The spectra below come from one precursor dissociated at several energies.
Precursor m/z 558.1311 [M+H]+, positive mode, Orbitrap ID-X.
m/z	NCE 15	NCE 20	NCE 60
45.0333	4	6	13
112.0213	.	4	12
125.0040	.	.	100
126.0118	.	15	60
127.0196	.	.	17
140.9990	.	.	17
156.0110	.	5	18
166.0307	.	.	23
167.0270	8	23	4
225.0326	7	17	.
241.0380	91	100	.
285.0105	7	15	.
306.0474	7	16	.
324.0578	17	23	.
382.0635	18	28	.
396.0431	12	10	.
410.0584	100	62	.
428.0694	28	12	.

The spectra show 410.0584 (C15H16N5O5S2+) as the strongest signal at low energy, with 125.0040 (C4H3N3S+) taking its place at high energy.
- Which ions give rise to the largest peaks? 428.0694 C15H18N5O6S2+; 410.0584 C15H16N5O5S2+; 396.0431 C14H14N5O5S2+; 382.0635 C14H16N5O4S2+; 306.0474 C12H12N5OS2+; 225.0326 C9H9N2O3S+; 167.0270 C7H7N2OS+; 166.0307 C6H6N4S+
- Formula: C21H27N5O9S2
- Class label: Organoheterocyclic compounds > Lactams > Beta lactams
- Annotated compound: cefpodoxime proxetil
- Please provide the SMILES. COCC1=C(C(=O)OC(C)OC(=O)OC(C)C)N2C(=O)C(NC(=O)C(=NOC)c3csc(N)n3)C2SC1
